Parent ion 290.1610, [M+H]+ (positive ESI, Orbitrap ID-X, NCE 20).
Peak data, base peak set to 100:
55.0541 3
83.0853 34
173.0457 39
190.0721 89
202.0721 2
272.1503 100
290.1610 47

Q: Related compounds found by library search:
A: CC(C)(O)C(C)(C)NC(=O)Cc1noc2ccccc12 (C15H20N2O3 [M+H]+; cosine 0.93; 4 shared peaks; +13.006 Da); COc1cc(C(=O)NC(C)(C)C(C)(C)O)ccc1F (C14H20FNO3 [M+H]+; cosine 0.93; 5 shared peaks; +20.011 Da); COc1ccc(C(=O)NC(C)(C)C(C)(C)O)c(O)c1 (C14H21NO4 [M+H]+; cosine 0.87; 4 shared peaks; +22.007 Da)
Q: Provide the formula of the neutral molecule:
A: C14H19N5O2
Q: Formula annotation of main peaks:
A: 272.1503 C14H18N5O+; 190.0721 C8H8N5O+; 173.0457 C8H5N4O+; 83.0853 C6H11+; 55.0541 C4H7+
Q: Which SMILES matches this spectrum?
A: CC(C)(O)C(C)(C)NC(=O)c1ccc(-n2cncn2)nc1
